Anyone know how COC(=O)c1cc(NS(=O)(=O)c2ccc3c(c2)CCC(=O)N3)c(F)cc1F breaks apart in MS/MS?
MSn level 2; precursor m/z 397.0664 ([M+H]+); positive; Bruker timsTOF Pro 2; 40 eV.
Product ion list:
146.061 | 100
186.036 | 83 "C8H6F2NO2+"
147.068 | 80 "C9H9NO+"
162.055 | 78
194.028 | 76
155.018 | 73
365.040 | 58 "C16H11F2N2O4S+"
118.066 | 34 "C8H8N+"
